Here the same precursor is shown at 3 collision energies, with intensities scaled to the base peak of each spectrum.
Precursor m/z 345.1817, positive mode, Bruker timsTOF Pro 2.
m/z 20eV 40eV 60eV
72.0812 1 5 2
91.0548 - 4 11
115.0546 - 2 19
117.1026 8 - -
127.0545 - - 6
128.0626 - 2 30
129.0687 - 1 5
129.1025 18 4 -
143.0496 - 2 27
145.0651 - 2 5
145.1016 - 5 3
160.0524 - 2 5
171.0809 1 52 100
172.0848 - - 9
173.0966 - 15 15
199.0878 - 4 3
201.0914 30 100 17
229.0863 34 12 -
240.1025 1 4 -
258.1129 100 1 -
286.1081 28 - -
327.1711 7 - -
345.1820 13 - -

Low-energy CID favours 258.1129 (C15H16NO3+), whereas high-energy CID favours 171.0809 (C12H11O+).
ADDUCT: [M+H]+
FORMULA: C19H24N2O4
SMILES: CCCNC(=O)CNC(=O)COc1ccc2oc3c(c2c1)CCCC3
